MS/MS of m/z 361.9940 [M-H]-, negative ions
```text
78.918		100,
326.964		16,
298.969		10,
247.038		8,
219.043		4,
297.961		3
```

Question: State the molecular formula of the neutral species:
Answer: C15H11BrFN3O2
Question: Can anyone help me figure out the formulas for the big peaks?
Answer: 326.964 C14H6BrN3O2-, 247.038 C14H5N3O2-, 78.918 Br-
Question: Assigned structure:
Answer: COc1cc2c(Nc3ccc(Br)cc3F)ncnc2cc1O
Question: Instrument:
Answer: Orbitrap ID-X
Question: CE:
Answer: NCE 60%
